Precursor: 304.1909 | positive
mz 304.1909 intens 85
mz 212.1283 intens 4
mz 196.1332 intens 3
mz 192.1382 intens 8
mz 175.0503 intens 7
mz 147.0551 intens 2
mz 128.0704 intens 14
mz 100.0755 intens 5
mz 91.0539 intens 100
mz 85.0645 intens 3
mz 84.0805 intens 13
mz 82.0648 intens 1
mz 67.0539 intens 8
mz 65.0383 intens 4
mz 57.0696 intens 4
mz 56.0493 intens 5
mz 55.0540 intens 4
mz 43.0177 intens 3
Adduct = [M+H]+
Candidate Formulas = C18H25NO3 (+0.6 ppm), C11H25N7OS (-1.7 ppm), C12H26N5O2P (+4.0 ppm), C13H25F4NO2 (+4.9 ppm); 8 CHNOPSFCl formulas within 5 ppm
Formula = C18H25NO3
Diagnostic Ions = 91.0539 = benzyl/tropylium, 84.0805 = tetrahydropyridinium (piperidine type), 57.0696 = butyl cation
Smiles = O=C(C1CCCOC1)N1CCC(OCc2ccccc2)CC1
Instrument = Orbitrap ID-X
Collision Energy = stepped or merged NCE 15/20/30/60
